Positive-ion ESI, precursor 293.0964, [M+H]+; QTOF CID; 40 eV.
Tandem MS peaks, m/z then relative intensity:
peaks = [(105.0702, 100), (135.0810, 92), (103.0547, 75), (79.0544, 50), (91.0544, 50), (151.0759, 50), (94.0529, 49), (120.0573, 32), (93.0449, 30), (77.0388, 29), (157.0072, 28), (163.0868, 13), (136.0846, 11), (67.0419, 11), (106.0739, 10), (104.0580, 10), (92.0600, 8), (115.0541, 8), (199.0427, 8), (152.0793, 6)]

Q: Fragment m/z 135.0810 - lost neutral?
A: C5H6N2O2S
Q: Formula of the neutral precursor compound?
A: C14H16N2O3S
Q: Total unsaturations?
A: 8
Q: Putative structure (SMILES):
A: CCc1cc(S(=O)(=O)Nc2ccncc2)ccc1OC
